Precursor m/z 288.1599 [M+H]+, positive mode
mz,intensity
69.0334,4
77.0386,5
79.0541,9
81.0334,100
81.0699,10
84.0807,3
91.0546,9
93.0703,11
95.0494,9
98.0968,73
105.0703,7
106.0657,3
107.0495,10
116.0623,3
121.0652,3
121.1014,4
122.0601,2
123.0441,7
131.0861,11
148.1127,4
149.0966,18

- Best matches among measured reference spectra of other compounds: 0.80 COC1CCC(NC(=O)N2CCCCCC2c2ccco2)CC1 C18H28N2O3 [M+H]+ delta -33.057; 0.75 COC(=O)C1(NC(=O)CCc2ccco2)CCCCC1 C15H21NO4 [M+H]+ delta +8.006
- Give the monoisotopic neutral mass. 287.1521
- Possible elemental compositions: C17H21NO3 (+1.7 ppm), C7H19F2N7O3 (+3.1 ppm), C11H22N5O2P (+5.3 ppm); 15 CHNOPSFCl formulas within 10 ppm
- Write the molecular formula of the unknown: C17H21NO3
- Which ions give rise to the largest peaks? 149.0966 C10H13O+, 131.0861 C10H11+, 107.0495 C7H7O+, 98.0968 C6H12N+, 95.0494 C6H7O+, 93.0703 C7H9+, 81.0699 C6H9+, 81.0334 C5H5O+
- SMILES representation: CC1CCN(C(=O)CCc2ccco2)C(c2ccco2)C1
- Best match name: 3-(furan-2-yl)-1-[2-(furan-2-yl)-4-methylpiperidin-1-yl]propan-1-one
- MS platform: Bruker timsTOF Pro 2
- Energy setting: 40 eV
- CCS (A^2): 165.3
